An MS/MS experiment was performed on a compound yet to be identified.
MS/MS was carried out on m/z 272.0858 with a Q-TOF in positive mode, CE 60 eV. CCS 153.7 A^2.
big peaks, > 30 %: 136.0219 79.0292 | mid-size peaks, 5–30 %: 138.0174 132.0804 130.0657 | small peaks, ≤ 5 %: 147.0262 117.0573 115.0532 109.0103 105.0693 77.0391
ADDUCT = [M+H]+
FORMULA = C14H13N3OS
SMILES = O=C(c1cnccn1)N1CCCSc2ccccc21
